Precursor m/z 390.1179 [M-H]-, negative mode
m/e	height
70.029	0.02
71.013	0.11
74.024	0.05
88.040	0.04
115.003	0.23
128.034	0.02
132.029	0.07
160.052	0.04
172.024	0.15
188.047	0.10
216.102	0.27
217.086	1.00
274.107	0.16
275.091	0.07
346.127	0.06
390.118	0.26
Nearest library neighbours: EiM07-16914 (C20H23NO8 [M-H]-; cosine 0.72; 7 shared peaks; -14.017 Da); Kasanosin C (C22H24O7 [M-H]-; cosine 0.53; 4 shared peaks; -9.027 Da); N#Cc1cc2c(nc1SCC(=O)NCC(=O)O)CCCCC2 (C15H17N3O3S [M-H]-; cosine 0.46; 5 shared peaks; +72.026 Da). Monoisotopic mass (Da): 391.1267. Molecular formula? C19H21NO8. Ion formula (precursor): C19H20NO8-. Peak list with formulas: 217.086 C13H13O3-, 216.102 C13H14NO2-, 115.003 C4H3O4-. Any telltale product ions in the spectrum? 74.024 = glycinate. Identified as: EiM07-16913. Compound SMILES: CCCc1cc(=O)oc2c(C)c(OCC(=O)NC(CC(=O)O)C(=O)O)ccc12. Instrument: Orbitrap ID-X. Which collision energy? merged NCE 20/30/60.
